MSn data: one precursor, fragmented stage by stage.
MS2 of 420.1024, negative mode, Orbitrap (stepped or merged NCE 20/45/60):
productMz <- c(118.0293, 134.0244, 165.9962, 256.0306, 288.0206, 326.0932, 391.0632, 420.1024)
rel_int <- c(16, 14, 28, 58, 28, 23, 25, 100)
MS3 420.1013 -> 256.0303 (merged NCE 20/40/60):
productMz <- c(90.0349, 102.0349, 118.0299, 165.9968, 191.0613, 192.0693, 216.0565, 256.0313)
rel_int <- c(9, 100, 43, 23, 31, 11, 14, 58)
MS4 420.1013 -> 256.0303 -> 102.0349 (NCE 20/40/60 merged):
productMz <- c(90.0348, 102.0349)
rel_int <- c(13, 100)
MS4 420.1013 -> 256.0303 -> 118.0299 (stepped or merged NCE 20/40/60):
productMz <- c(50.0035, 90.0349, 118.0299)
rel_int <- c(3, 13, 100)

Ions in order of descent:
C22H18N3O4S- -(C9H10NO2)-> C13H8N2O2S- -(C6H4NO2S)-> C7H4N-
C22H18N3O4S- -(C9H10NO2)-> C13H8N2O2S- -(C6H4NOS)-> C7H4NO-
What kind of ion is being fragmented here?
[M-H]-
What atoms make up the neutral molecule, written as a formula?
C22H19N3O4S
Structure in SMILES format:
CCOc1ccccc1NC(=O)c1cccc(NS(=O)(=O)c2ccc(C#N)cc2)c1
